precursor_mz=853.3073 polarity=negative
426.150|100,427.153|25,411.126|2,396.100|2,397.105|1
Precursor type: [2M-H]-
Monoisotopic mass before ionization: 427.1566
Best-fit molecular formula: C22H25N3O4S
Which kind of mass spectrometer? Bruker timsTOF Pro 2
Which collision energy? 20/40/60 eV combined
Collision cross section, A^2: 288.3
